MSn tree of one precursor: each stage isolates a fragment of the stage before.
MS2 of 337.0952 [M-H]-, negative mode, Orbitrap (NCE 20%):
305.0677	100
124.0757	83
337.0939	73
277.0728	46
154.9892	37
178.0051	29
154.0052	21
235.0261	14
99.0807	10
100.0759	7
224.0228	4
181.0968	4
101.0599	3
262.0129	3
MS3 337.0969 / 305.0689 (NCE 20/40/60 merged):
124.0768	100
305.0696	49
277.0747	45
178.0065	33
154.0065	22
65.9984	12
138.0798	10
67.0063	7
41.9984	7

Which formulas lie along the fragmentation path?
C16H18ClN2O4-, minus CH4O gives C15H14ClN2O3-
What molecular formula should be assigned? C16H19ClN2O4. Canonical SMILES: COC(=O)C1=NN(C(=O)c2cccc(Cl)c2)C(O)(C(C)(C)C)C1.
